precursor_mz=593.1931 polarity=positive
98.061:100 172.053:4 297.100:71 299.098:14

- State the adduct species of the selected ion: [2M+H]+
- Elemental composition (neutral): C14H17ClN2O3
- Deduce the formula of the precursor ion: C28H35Cl2N4O6+
- Fragment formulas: 297.100 C14H18ClN2O3+; 172.053 C8H11ClNO+; 98.061 C5H8NO+
- Compound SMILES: CCOc1ccc(NC(=O)C2CCCC(=O)N2)cc1Cl
- MS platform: Bruker timsTOF Pro 2
- Energy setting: 40 eV
- Collision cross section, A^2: 231.7
